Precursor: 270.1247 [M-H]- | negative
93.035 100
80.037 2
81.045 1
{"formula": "C15H17N3O2", "precursor_ion": "C15H16N3O2-", "rdbe": "9", "smiles": "Cc1nc(C(=O)N2CCC(Oc3ccccc3)C2)c[nH]1", "instrument": "Bruker timsTOF Pro 2", "collision_energy": "60 eV", "ccs": "171.1"}
